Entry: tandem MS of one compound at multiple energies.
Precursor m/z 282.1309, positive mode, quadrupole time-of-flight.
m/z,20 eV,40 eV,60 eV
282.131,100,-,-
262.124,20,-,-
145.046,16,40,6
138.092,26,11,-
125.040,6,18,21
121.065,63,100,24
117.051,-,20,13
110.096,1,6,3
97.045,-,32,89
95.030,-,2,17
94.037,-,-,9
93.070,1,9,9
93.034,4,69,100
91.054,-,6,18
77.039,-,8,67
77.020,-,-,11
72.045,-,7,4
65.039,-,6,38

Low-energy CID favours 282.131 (C15H18F2NO2+), whereas high-energy CID favours 93.034 (C6H5O+).
{"adduct": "[M+H-H2O]+", "formula": "C15H19F2NO3", "smiles": "O=C(O)C1C2CCC(C2)C1NC(=O)C1C2CCC(F)(F)C21"}
